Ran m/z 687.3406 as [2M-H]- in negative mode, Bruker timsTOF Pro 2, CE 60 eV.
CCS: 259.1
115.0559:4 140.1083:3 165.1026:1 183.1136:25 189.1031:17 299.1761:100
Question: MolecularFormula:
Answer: C19H24N2O4
Question: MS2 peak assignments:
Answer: 299.1761 C18H23N2O2-; 189.1031 C11H13N2O-; 183.1136 C9H15N2O2-
Question: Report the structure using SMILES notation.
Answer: O=C(CN1CCCCCCC1=O)NC1CC(C(=O)O)c2ccccc21
